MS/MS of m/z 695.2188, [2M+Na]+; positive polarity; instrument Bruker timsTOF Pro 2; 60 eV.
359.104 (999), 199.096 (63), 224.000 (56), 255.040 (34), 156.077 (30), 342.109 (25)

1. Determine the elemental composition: C16H20N2O4S
2. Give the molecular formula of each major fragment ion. 224.000 C7H7NNaO4S+
3. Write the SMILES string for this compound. Cc1cc(CS(=O)(=O)CC(=O)N(C)C(C)c2ccccc2)no1
